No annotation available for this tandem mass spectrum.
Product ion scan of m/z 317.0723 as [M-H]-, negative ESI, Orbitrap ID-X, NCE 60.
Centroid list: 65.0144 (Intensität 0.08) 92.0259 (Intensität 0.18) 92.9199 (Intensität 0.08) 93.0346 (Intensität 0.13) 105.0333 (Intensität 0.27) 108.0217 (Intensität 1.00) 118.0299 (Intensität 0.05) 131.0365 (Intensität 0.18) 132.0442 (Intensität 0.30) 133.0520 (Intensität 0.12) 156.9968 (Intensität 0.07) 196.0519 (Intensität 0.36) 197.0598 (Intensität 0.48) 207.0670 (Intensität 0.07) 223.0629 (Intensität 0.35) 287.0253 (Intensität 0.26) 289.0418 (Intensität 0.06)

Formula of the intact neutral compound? C14H14N4O3S
Output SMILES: CCOc1ccccc1S(=O)(=O)Nc1cnc2ccnn2c1
